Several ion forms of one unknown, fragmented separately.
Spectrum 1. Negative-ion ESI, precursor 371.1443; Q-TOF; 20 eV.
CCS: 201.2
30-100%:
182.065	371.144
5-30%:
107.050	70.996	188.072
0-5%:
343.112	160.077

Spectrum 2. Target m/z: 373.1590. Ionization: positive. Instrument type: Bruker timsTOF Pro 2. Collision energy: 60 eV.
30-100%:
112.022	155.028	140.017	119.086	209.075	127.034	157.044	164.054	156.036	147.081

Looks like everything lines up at 372.1516 from 371.1443 as [M-H]-, 372.1517 from 373.1590 as [M+H]+ neutral.
{"formula": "C20H24N2O3S", "fragments": "from the [M-H]- precursor, 343.112 C18H19N2O3S-; 188.072 C11H10NO2-; 182.065 C9H12NOS-; 107.050 C7H7O-", "smiles": "c1ccc2c(c1C)OCCC2NC(=O)c1sc(C2CCCOC2)nc1C"}
